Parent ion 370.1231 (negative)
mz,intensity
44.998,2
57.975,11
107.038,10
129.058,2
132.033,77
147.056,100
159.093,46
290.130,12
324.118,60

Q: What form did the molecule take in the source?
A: [M+HCOO]-
Q: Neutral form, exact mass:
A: 325.1249
Q: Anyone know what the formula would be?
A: C18H19N3OS
Q: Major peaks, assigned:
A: 324.118 C18H18N3OS-, 159.093 C10H11N2-, 107.038 C6H5NO-, 57.975 CNS-
Q: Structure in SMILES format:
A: N(C(=S)NCCc1c[nH]c2ccccc12)c1ccc(OC)cc1
Q: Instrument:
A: Orbitrap ID-X, MSn scans merged into one pseudo-MS2
Q: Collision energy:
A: merged NCE 15/20/40/60
